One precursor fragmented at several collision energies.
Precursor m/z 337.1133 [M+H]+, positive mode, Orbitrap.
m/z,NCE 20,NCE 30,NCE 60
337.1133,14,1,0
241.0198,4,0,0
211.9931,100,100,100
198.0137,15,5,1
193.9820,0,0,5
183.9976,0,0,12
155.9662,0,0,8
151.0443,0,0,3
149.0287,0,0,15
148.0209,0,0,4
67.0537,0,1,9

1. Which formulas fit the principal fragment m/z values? 211.9931 C9H7ClNOS+; 183.9976 C8H7ClNS+; 149.0287 C8H7NS+
2. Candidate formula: C17H21ClN2OS
3. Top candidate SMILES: CCn1c(C(=O)NCCC2=CCCCC2)cc2sc(Cl)cc21
4. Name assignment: 2-CHLORO-N-[2-(CYCLOHEX-1-EN-1-YL)ETHYL]-4-ETHYL-4H-THIENO[3,2-B]PYRROLE-5-CARBOXAMIDE
